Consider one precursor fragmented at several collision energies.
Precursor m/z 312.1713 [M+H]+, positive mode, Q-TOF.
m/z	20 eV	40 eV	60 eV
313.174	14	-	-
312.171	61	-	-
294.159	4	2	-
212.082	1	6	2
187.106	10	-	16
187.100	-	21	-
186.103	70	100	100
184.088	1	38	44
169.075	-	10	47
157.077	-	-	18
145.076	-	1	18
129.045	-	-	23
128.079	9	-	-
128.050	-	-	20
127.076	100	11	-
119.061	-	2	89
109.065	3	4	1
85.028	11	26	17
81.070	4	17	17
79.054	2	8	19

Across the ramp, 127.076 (C7H11O2+) is the base peak at the low end and 186.103 (C11H12N3+) at the high end.
{"fragments": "187.100 C12H13NO+, 186.103 C11H12N3+, 184.088 C11H10N3+, 169.075 C11H9N2+, 157.077 C10H9N2+, 128.050 C9H6N+, 127.076 C7H11O2+, 85.028 C4H5O2+", "formula": "C18H21N3O2", "smiles": "Cc1ccnc(-c2ccc(NC(=O)CCC3CCCO3)cc2)n1"}
